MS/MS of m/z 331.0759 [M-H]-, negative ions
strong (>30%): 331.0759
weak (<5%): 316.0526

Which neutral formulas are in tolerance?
C16H16N2O4S (+0.3 ppm), C15H18ClFO5 (+1.5 ppm), C14H18FO6P (+2.0 ppm), C11H19F3N2O2S2 (-2.5 ppm); 47 CHNOPSFCl formulas within 5 ppm
What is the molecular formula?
C16H16N2O4S
Interpreted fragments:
316.0526 C15H12N2O4S-
Name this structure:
4-ETHYL-N-(3-METHYL-2-OXO-2,3-DIHYDRO-1,3-BENZOXAZOL-6-YL)BENZENE-1-SULFONAMIDE
Assigned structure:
CCc1ccc(S(=O)(=O)Nc2ccc3c(c2)oc(=O)n3C)cc1
Which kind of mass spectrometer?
Orbitrap ID-X
Collision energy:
NCE 20
